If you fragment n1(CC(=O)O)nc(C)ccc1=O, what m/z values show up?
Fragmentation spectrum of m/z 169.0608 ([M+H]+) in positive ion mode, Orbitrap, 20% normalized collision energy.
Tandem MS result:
strong (>30%): 123.0553 [C6H7N2O+]
medium (5-30%): 111.0553 [C5H7N2O+] 141.0659 [C6H9N2O2+] 151.0503 [C7H7N2O2+]
weak (<5%): 95.0604 [C5H7N2+] 109.0150 169.0610 [C7H9N2O3+]
